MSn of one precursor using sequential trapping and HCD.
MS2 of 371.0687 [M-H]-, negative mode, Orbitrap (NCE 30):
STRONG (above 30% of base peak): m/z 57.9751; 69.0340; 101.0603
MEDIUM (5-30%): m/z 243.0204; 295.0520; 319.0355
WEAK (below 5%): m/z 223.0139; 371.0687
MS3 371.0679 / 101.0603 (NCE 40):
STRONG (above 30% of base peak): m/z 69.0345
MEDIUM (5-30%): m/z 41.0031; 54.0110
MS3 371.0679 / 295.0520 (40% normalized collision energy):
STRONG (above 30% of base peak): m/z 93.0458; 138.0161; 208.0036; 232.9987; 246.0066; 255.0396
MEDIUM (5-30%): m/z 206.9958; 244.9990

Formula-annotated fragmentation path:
C16H14F3N2O3S-, minus C11H5F3N2OS gives C5H9O2-
C16H14F3N2O3S-, minus C2H4O3 gives C14H10F3N2S-
1. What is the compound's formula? C16H15F3N2O3S
2. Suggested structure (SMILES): C(C)C(C(=O)Nc1nc(-c2c(F)cc(F)cc2F)c(C)s1)C(=O)OC
